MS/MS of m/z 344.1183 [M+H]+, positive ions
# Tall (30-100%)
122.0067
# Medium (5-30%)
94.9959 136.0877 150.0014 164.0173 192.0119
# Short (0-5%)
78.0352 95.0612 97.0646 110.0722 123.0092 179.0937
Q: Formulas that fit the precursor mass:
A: C24H13N3 (+0.2 ppm), C16H17N5O2S (+2.1 ppm), C12H25NO6S2 (-3.8 ppm), C13H16ClF2N7 (-3.9 ppm), C12H23ClFN3O3S (-6.5 ppm); 73 CHNOPSFCl formulas within 10 ppm
Q: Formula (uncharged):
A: C16H17N5O2S
Q: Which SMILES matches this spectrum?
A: Cc1oc(-c2cccs2)nc1C(=O)NC1CCc2nnc(C)n2C1
Q: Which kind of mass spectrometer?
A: Bruker timsTOF Pro 2
Q: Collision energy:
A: 60 eV
Q: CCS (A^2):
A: 186.3
